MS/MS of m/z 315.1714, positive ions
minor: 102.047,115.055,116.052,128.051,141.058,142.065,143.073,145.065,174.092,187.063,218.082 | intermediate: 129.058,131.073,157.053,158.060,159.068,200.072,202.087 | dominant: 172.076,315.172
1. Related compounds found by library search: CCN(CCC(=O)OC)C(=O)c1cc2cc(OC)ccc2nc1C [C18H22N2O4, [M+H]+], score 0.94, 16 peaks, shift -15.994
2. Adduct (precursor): [M+H]+
3. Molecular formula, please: C18H22N2O3
4. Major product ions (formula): 202.087 C12H12NO2+; 200.072 C12H10NO2+; 172.076 C11H10NO+; 157.053 C10H7NO+; 129.058 C9H7N+
5. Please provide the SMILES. COc1ccc2nc(C)c(C(=O)N(CCO)CC3CC3)cc2c1
6. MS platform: Bruker timsTOF Pro 2
7. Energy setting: stepped 20/40/60 eV
